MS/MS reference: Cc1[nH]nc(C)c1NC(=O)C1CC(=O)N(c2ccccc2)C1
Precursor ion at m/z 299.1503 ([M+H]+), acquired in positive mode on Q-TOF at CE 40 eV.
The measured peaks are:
| m/z | rel. int. |
|---|---|
| 77.038 | 8 |
| 79.054 | 5 |
| 95.060 | 11 |
| 106.065 | 100 |
| 112.087 | 5 |
| 148.087 | 3 |
| 160.076 | 3 |
| 166.098 | 46 |
| 194.093 | 7 |
Ion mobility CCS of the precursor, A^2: 175.4
